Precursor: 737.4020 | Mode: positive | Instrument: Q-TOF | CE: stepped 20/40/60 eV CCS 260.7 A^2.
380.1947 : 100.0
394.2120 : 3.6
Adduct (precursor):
[2M+Na]+
Which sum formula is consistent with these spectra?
C20H27N3O3
Write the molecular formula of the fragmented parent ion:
C40H54N6NaO6+
Assign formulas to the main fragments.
380.1947 C20H27N3NaO3+
